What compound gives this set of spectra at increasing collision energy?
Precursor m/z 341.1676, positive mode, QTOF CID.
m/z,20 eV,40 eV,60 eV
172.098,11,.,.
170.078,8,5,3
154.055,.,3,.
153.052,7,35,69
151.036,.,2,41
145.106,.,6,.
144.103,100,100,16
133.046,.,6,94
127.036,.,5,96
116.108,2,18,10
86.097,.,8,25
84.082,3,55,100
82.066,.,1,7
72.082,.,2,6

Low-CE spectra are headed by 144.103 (C7H14NO2+); high-CE spectra are headed by 84.082 (C5H10N+).
{"adduct": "[M+H]+", "fragments": "172.098 C8H14NO3+; 153.052 C9H7F2+; 151.036 C9H5F2+; 144.103 C7H14NO2+; 127.036 C7H5F2+; 116.108 C6H14NO+; 86.097 C5H12N+; 84.082 C5H10N+", "formula": "C17H22F2N2O3", "smiles": "COCC(=O)NC(C(=O)NC1CC1c1ccc(F)cc1F)C(C)C"}
